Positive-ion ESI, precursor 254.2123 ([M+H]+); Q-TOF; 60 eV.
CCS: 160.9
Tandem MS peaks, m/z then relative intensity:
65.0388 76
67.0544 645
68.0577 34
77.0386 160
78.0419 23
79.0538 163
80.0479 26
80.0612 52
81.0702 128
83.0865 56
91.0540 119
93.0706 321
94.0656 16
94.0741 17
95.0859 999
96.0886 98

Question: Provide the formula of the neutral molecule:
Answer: C15H27NO2
Question: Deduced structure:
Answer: COC(=O)C1CCCCCC1NC1CCCCC1
Question: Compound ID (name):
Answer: methyl 2-(cyclohexylamino)cycloheptane-1-carboxylate
